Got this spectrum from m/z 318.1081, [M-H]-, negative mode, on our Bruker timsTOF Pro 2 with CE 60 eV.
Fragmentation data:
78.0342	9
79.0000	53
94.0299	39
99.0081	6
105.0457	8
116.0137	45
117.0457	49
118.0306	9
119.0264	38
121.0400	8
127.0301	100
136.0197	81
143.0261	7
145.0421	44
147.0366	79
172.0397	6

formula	C13H16F3N3O3
groups	amide, alcohol, secondary amine, pyridine, pyrrolidine, trifluoromethyl
smiles	O=C(NCc1cccnc1OCC(F)(F)F)C1CC(O)CN1
name	4-hydroxy-N-{[2-(2,2,2-trifluoroethoxy)pyridin-3-yl]methyl}pyrrolidine-2-carboxamide
